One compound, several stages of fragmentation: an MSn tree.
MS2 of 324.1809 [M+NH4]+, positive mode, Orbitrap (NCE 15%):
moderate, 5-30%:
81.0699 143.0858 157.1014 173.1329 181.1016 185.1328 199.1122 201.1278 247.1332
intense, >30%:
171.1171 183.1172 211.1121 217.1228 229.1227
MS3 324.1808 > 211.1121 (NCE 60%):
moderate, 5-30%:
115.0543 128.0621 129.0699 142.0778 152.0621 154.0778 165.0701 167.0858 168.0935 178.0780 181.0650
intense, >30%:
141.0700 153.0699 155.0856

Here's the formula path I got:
C17H26NO5+ -(C2H11NO4)-> C15H15O+
What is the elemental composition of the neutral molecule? C17H22O5. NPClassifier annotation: Terpenoids > Sesquiterpenoids > Germacrane sesquiterpenoids. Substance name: Perymeniolide. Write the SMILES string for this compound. C1=C(COC(C)=O)CCC=C(CO)CCC2C(=C)C(=O)OC12.
